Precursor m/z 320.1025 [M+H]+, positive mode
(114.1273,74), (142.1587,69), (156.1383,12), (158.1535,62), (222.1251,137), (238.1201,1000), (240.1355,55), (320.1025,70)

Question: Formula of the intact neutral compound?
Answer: C9H23NO7P2
Question: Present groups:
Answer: alcohol, tertiary amine
Question: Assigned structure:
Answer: P(=O)(O)(O)C(O)(CCN(C)CCCCC)P(=O)(O)O
Question: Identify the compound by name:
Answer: Ibandronic Acid
Question: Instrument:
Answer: Orbitrap ID-X
Question: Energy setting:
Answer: NCE 20%
